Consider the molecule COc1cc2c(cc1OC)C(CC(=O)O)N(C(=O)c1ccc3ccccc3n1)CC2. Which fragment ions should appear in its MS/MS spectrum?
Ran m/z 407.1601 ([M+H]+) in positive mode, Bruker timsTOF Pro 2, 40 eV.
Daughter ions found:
<productMz>128.0502 156.0453 159.0811 160.0896 164.0843 176.0843 179.1077 189.0921 191.1076 216.1025 217.0865 347.1393</productMz>
<ab>100 11 7 48 18 29 92 7 57 15 9 19</ab>
<ion>"C9H6N+" "C10H6NO+" "C11H11O+" "C11H12O+" "C10H12O2+" "C11H12O2+" "C11H15O2+" "C12H13O2+" "C12H15O2+" "C13H14NO2+" "C13H13O3+" "C21H19N2O3+"</ion>
CCS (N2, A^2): 197.8
